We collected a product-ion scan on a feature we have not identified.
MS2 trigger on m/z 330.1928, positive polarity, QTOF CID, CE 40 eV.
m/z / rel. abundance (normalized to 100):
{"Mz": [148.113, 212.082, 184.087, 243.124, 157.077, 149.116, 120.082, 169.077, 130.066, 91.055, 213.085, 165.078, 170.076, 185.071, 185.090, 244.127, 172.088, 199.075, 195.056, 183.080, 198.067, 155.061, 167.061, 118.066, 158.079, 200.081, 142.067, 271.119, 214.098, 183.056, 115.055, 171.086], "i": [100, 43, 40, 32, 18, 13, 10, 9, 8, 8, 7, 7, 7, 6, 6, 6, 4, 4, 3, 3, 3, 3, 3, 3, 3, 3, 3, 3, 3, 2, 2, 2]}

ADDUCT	[M+H]+
FORMULA	C17H23N5O2
NAME	2-[ethyl(methyl)amino]-N-{1-[(methylcarbamoyl)methyl]-1H-pyrazol-4-yl}-2-phenylacetamide
SMILES	CCN(C)C(C(=O)Nc1cnn(CC(=O)NC)c1)c1ccccc1
